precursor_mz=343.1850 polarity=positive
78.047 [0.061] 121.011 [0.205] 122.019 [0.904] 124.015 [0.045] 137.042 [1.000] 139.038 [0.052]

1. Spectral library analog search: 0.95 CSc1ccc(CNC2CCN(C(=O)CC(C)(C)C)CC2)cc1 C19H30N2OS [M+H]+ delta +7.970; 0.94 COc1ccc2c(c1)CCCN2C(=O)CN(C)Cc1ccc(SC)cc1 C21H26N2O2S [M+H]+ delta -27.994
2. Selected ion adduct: [M+H]+
3. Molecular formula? C20H26N2OS
4. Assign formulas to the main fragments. 137.042 C8H9S+; 122.019 C7H6S+; 121.011 C7H5S+; 78.047 C6H6+
5. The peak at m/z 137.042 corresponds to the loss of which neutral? C12H18N2O
6. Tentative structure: C(=O)(NCc1ccc(C)cc1)C(C)N(C)Cc1ccc(SC)cc1
7. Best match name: 2-[methyl({[4-(methylsulfanyl)phenyl]methyl})amino]-N-[(4-methylphenyl)methyl]propanamide
8. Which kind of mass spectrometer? Bruker timsTOF Pro 2
9. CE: 60 eV
10. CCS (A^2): 191.8
